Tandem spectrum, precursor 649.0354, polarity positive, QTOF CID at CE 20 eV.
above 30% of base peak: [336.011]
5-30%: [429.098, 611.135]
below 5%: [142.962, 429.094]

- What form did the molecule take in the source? [2M+Na]+
- Composition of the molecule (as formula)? C13H12FNO3S2
- Calculated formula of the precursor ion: C26H24F2N2NaO6S4+
- 2D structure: CS(=O)c1ccc(NS(=O)(=O)c2ccccc2)cc1F
